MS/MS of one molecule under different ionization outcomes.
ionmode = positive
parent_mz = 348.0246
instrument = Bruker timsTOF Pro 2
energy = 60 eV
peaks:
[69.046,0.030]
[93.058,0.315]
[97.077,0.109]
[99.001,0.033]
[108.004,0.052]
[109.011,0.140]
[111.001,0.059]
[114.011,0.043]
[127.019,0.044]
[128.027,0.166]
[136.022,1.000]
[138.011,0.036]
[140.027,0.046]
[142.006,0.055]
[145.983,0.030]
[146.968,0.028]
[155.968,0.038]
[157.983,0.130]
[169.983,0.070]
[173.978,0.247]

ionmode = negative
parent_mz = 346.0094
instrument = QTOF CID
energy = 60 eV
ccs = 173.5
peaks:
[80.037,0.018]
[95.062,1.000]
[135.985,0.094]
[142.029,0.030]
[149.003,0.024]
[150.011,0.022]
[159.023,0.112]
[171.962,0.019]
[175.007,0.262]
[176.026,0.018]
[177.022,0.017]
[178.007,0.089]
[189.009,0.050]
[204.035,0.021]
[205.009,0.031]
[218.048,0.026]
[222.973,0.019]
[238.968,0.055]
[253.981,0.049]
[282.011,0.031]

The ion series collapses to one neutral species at 347.0173 from 348.0246 as [M+H]+; 347.0167 from 346.0094 as [M-H]-.
Question: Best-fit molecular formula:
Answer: C12H14ClN3O3S2
Question: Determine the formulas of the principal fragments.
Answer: from the [M-H]- precursor, 253.981 C9H5ClN3O2S-, 238.968 C9H4ClN2O2S-, 159.023 C5H7N2O2S-, 135.985 C6H2NOS-, 95.062 C5H7N2-
Question: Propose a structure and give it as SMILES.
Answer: n1(CC)cc(S(=O)(=O)Nc2cccc(Cl)c2S(C)=O)cn1
